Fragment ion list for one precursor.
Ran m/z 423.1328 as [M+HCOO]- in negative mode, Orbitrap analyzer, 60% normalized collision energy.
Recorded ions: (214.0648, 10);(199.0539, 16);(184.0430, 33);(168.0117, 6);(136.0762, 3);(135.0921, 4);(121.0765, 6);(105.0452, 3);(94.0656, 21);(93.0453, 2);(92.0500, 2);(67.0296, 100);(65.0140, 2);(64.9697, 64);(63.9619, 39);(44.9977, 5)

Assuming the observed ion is [M+HCOO]-, M is 423.1328 - 44.9982 = 378.1346 Da.
The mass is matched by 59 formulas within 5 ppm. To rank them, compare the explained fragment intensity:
C10H19FN10O3S -0.1 ppm, 100%
C18H23FN4S2 -0.6 ppm, 100%
C13H18N10O2S +2.9 ppm, 100%
C17H22N4O4S -4.2 ppm, 100%
Fragment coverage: C17H22N4O4S equals C18H23FN4S2. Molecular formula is C17H22N4O4S (-4.2 ppm, RDBE 9).
Here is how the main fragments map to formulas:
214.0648 C8H12N3O2S-, loss of C10H11NO4
199.0539 C8H11N2O2S-, loss of C10H12N2O4
184.0430 C8H10NO2S-, loss of C10H13N3O4
168.0117 C7H6NO2S-, loss of C11H17N3O4
121.0765 C7H9N2-, loss of C11H14N2O6S
67.0296 C3H3N2-, loss of C15H20N2O6S
64.9697 HO2S-, loss of C18H22N4O4
63.9619 O2S-, loss of C18H23N4O4
44.9977 CHO2-, loss of C17H22N4O4S
Bond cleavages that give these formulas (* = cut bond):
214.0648 *c1cnn(C2CCCN(S(*)(=O)=O)C2)c1
199.0539 *N(*)S(=O)(=O)c1cccc(N(C)C)c1
184.0430 *S(=O)(=O)c1cccc(N(C)C)c1
67.0296 *c1cnn(*)c1
Solution: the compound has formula C17H22N4O4S and SMILES CN(C)c1cccc(S(=O)(=O)N2CCCC(n3cc(C(=O)O)cn3)C2)c1.
